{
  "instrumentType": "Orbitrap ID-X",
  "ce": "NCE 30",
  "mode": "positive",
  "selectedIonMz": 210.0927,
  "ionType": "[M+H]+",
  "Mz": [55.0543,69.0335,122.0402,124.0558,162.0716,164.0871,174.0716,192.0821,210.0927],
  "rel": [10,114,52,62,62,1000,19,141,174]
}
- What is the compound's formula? C11H12FNO2
- Which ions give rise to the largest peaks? 192.0821 C11H11FNO+, 164.0871 C10H11FN+, 162.0716 C10H9FN+, 124.0558 C7H7FN+, 122.0402 C7H5FN+, 69.0335 C4H5O+
- Report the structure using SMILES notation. O=C(O)C1CCN(c2ccccc2F)C1
